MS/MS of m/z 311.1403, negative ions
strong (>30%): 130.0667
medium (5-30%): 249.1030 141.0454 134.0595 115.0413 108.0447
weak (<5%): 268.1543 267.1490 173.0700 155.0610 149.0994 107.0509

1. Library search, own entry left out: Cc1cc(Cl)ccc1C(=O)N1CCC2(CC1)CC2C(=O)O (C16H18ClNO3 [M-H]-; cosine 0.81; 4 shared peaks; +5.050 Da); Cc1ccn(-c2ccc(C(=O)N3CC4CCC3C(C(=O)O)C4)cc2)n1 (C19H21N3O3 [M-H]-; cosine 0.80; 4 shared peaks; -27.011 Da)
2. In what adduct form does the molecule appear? [M-H]-
3. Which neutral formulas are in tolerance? C18H20N2O3 (+0.6 ppm), C16H22F2N2S (+1.3 ppm), C12H22F2N2O5 (-6.7 ppm), C12H25ClN2O5 (+7.6 ppm); 38 CHNOPSFCl formulas within 10 ppm
4. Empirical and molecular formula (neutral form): C18H20N2O3
5. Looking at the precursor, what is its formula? C18H19N2O3-
6. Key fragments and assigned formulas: 249.1030 C16H13N2O-, 141.0454 C9H5N2-, 130.0667 C9H8N-
7. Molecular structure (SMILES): Cn1ccc2c(C(=O)N3CCC4(CC3)CC4C(=O)O)cccc21
8. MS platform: Bruker timsTOF Pro 2
9. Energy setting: 40 eV
10. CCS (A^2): 187.7
